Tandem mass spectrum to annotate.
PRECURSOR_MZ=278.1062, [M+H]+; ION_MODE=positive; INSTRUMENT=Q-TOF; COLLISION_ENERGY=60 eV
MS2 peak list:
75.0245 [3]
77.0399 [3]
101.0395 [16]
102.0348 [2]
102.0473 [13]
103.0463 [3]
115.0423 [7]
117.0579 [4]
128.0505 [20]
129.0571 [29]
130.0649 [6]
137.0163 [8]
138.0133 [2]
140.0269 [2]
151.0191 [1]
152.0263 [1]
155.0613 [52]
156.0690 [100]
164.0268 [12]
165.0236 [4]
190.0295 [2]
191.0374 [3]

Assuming [M+H]+, subtracting the adduct gives 278.1062 - 1.0073 = 277.0989 Da for the neutral.
formula_candidates=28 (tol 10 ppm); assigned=C14H16ClN3O; error=+2.6 ppm; rdbe=8
Breaking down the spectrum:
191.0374 C10H8ClN2+, loss of C4H9NO
164.0268 C9H7ClN+, loss of C5H10N2O
156.0690 C10H8N2+, loss of C4H9ClNO
155.0613 C10H7N2+, loss of C4H10ClNO
128.0505 C9H6N+, loss of C5H11ClN2O
Putative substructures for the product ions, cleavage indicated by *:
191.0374 *Cc1c(Cl)cccc1-n1ccnc1
156.0690 *Cc1c(*)cccc1-n1ccnc1
155.0613 *Cc1c(*)cccc1-n1ccnc1
These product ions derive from CCCC(=O)NCc1c(Cl)cccc1-n1ccnc1, molecular formula C14H16ClN3O.
